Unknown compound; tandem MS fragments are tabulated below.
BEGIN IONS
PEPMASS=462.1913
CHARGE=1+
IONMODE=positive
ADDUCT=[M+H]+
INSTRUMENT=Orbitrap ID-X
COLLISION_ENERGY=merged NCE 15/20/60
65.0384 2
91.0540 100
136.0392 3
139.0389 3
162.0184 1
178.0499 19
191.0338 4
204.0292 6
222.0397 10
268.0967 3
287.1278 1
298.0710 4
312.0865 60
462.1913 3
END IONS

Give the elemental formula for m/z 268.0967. C16H14NO3+. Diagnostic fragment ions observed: 91.0540 = benzyl/tropylium. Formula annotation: C27H27NO6. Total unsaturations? 15. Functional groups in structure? ester, benzene ring. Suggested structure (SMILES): CCCCOc1ccccc1C1C(C(=O)OCc2ccccc2)=C(N)Oc2cc(C)oc(=O)c21.
